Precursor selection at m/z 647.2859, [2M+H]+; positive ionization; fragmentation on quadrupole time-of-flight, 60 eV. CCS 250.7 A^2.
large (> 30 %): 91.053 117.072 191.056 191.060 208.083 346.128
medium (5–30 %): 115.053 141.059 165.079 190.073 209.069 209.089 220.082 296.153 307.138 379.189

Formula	C17H17N5O2
Smiles	O=C(NC1CC1c1ccccc1)c1nc2ncc(CCO)cn2n1
